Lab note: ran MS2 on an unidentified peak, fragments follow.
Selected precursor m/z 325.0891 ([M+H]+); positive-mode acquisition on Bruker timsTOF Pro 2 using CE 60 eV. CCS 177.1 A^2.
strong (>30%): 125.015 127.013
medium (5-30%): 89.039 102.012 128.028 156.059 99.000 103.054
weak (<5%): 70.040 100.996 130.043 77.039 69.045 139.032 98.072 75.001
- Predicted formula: C14H17ClN4OS
- Name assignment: N-[(4-chlorophenyl)methyl]-2-[(4-ethyl-4H-1,2,4-triazol-3-yl)sulfanyl]propanamide
- Can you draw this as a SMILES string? CCn1cnnc1SC(C)C(=O)NCc1ccc(Cl)cc1
